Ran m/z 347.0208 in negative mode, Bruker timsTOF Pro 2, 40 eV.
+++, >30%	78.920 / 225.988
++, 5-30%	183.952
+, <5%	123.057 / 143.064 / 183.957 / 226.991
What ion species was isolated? [M-H]-
Assigned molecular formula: C13H15BrF2N2O2
Top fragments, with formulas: 225.988 C9H9BrNO-, 183.952 C7H5BrO-, 78.920 Br-
Sum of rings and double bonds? 6
2D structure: c12ccc(Br)cc1OCCN(C(=O)NCC(C)(F)F)C2
Name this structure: 8-bromo-N-(2,2-difluoropropyl)-2,3,4,5-tetrahydro-1,4-benzoxazepine-4-carboxamide
